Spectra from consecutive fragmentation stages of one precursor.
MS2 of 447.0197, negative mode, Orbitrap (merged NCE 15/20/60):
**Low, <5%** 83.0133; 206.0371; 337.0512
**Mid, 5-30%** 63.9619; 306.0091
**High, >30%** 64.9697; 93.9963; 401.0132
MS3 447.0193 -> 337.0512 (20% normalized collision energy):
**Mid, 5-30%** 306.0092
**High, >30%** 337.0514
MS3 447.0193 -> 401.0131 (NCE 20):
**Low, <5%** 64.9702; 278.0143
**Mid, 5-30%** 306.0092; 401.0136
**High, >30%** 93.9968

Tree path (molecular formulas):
C17H17Cl2N2O6S- -(CH2O2)-> C16H15Cl2N2O4S-
ADDUCT: [M+HCOO]-
FORMULA: C16H16Cl2N2O4S
SMILES: CNS(=O)(=O)c1cc(C(=O)N2CCc3c(Cl)cc(Cl)cc3C2)c(C)o1
NAME: 4-(5,7-dichloro-1,2,3,4-tetrahydroisoquinoline-2-carbonyl)-N,5-dimethylfuran-2-sulfonamide
